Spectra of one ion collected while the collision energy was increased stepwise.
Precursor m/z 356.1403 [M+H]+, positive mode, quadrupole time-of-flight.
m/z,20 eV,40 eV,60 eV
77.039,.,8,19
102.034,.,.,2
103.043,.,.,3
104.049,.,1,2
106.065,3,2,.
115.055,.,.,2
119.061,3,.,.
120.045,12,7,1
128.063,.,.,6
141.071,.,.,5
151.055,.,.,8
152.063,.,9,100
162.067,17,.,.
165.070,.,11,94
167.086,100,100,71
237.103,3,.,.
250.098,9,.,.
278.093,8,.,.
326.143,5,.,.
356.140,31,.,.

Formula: C22H17N3O2
Smiles: c1ccc(C(C(=O)Nc2nonc2-c2ccccc2)c2ccccc2)cc1
